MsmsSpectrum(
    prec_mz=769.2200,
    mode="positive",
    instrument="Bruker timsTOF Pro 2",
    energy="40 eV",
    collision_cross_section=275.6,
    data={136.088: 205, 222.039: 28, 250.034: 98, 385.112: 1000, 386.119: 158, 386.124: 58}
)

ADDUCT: [2M+H]+
NEUTRAL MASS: 384.1056
FORMULA: C19H17FN4O2S
GROUPS: amide; benzene ring; thiazole; aryl fluoride
SMILES: Cc1sc(=O)n(CC(=O)Nc2ccc(C3CC3)nn2)c1-c1ccc(F)cc1
